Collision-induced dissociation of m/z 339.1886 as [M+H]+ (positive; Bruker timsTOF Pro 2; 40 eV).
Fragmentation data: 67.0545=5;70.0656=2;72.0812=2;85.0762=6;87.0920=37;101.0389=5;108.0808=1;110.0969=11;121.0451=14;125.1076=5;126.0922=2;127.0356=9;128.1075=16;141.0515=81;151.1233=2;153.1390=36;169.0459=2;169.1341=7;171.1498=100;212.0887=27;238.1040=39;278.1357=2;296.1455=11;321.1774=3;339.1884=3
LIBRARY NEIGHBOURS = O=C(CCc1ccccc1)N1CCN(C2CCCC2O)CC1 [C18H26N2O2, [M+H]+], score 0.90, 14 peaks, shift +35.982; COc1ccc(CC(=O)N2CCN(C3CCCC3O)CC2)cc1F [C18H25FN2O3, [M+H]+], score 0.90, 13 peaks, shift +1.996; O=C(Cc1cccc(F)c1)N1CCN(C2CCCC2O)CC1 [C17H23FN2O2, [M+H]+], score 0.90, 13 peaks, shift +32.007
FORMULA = C18H24F2N2O2
SMILES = O=C(CCc1cc(F)ccc1F)N1CCN(C2CCCC2O)CC1
NAME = 3-(2,5-difluorophenyl)-1-[4-(2-hydroxycyclopentyl)piperazin-1-yl]propan-1-one
